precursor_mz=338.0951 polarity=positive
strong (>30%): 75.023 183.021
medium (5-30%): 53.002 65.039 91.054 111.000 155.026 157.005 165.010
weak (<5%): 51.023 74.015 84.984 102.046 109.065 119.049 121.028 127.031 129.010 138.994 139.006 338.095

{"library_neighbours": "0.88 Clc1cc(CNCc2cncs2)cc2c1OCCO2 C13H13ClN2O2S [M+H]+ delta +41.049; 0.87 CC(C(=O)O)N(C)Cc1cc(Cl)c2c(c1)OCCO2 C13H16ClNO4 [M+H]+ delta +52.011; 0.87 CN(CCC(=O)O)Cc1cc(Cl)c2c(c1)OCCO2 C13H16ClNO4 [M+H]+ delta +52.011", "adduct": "[M+H]+", "formula": "C17H17ClFNO3", "smiles": "OC(CNCc1cc(Cl)c2c(c1)OCCO2)c1ccccc1F", "instrument": "Orbitrap ID-X, MSn scans merged into one pseudo-MS2", "collision_energy": "merged NCE 15/20/40/60"}
